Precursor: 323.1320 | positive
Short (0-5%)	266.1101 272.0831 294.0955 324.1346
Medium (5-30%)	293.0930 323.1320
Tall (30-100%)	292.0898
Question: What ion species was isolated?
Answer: [M+H]+
Question: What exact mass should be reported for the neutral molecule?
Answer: 322.1241
Question: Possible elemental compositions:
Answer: C7H18ClF3N8O (+0.9 ppm), C10H14N10O3 (-1.0 ppm), C15H16F2N4O2 (+1.8 ppm), C12H20ClF5N2 (+3.7 ppm); 50 CHNOPSFCl formulas within 10 ppm
Question: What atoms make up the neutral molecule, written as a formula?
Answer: C15H16F2N4O2
Question: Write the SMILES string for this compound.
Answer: C(F)(F)Cn1nccc1C(=O)Nc1cc(C(=O)NC)ccc1C
Question: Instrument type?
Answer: Bruker timsTOF Pro 2
Question: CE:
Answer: 20 eV
Question: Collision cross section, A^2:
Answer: 177.5
